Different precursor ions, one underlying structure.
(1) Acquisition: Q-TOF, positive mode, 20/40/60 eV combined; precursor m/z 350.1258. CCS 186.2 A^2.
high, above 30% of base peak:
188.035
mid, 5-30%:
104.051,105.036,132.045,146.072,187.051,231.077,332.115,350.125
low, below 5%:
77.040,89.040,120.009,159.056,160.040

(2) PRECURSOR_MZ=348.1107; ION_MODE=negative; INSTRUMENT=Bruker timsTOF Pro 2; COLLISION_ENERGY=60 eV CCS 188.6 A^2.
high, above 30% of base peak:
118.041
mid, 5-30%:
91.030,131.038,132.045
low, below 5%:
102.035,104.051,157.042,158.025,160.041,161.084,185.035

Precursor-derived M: 349.1185 from 350.1258 as [M+H]+; 349.1180 from 348.1107 as [M-H]-.
{"formula": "C18H15N5O3", "fragments": "from the [M+H]+ precursor, 332.115 C18H14N5O2+, 231.077 C12H11N2O3+, 188.035 C10H6NO3+, 187.051 C10H7N2O2+, 146.072 C8H8N3+", "name": "N-{2-[(3-cyanopyridin-2-yl)amino]ethyl}-6-(furan-2-yl)-2-oxo-1,2-dihydropyridine-3-carboxamide", "smiles": "N#Cc1cccnc1NCCNC(=O)c1ccc(-c2ccco2)[nH]c1=O"}
